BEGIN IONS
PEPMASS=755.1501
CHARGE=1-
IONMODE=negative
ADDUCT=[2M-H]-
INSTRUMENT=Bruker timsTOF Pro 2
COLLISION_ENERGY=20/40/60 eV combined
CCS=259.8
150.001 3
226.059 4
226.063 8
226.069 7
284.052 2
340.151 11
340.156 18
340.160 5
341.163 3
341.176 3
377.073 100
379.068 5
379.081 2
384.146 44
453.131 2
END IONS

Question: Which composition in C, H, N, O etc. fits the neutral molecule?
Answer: C19H14N4O3S
Question: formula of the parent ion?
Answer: C38H27N8O6S2-
Question: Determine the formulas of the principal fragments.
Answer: 226.063 C12H8N3O2-, 150.001 C7H4NOS-
Question: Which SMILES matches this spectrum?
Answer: Cc1cc(=O)[nH]c(-c2cccc(NC(=O)c3csc(-c4ccco4)n3)c2)n1
